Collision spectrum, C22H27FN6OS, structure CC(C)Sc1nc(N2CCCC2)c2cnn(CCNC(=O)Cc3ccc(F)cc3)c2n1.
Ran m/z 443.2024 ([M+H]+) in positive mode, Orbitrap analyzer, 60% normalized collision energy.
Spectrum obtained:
222.0803 = 100 C9H12N5S+
180.0815 = 17 C10H11FNO+
248.0958 = 15 C11H14N5S+
109.0444 = 13 C7H6F+
265.1224 = 9 C11H17N6S+
72.0804 = 7 C4H10N+
206.1031 = 6
194.0491 = 2
151.0071 = 2
